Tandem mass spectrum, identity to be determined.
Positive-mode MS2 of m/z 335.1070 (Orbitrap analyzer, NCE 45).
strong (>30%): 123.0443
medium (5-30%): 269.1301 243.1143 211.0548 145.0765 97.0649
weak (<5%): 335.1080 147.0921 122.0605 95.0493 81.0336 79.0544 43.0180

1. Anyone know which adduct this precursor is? [M+H]+
2. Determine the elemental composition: C16H18N2O4S
3. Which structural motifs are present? amide, aniline nitrogen, sulfonamide, benzene ring, furan
4. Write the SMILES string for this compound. Cc1cc(C(=O)Nc2ccc(N3CCCS3(=O)=O)cc2)c(C)o1
